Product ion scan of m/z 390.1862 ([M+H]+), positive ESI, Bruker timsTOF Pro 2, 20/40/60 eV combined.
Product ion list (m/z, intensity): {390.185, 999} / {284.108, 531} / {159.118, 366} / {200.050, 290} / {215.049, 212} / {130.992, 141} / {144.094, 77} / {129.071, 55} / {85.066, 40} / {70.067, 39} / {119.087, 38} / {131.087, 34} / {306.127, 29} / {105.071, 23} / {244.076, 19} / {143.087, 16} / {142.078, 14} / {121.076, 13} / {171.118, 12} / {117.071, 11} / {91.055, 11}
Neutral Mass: 389.1773
Precursor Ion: C20H28N3O3S+
Fragments: 159.118 C12H15+, 144.094 C11H12+, 130.992 C3H3N2O2S+, 129.071 C10H9+, 85.066 C5H9O+
Diagnostic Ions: 70.067 = pyrrolinium (proline/pyrrolidine immonium)
Formula: C20H27N3O3S
Rdbe: 9
Groups: sulfonamide; benzene ring; pyrrolidine; pyrazole
Smiles: Cc1cccc(C2CCCN2S(=O)(=O)c2cnn(C3CCOCC3)c2)c1C
Name: 4-{[2-(2,3-dimethylphenyl)pyrrolidin-1-yl]sulfonyl}-1-(oxan-4-yl)-1H-pyrazole
